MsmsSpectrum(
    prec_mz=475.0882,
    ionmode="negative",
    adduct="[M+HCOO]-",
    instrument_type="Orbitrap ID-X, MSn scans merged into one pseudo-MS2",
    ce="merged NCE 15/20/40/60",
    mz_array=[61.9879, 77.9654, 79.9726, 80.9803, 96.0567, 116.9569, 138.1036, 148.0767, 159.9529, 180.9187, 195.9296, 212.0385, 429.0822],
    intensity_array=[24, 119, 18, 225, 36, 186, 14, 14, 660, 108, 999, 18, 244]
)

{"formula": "C17H23ClN4O3S2", "smiles": "Cc1cc(NC(=O)C2CCN(S(=O)(=O)c3ccc(Cl)s3)CC2)n(C(C)C)n1"}
